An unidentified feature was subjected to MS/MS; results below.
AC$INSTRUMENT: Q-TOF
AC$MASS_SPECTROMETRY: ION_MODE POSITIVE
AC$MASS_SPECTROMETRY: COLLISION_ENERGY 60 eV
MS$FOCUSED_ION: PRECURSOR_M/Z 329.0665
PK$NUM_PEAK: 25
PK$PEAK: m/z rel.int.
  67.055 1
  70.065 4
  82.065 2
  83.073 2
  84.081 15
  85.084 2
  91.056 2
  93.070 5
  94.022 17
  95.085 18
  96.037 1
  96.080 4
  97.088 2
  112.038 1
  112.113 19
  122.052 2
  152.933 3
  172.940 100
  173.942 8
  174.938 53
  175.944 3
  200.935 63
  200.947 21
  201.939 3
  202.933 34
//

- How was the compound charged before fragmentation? [M+H]+
- Enter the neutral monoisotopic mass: 328.0587
- Formula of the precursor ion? C14H19BrFN2O+
- Major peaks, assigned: 200.935 C7H3BrFO+; 172.940 C6H3BrF+; 112.113 C7H14N+
- What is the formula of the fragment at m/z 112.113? C7H14N+
- The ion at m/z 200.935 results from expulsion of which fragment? C7H16N2
- Which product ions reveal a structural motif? 84.081 = tetrahydropyridinium (piperidine type)
- Formula: C14H18BrFN2O
- Total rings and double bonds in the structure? 6
- Which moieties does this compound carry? amide, primary amine, benzene ring, piperidine, aryl fluoride, aryl bromide
- Annotated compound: 1-[1-(3-bromo-5-fluorobenzoyl)piperidin-2-yl]ethan-1-amine
- Structure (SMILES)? C(=O)(c1cc(F)cc(Br)c1)N1CCCCC1C(C)N
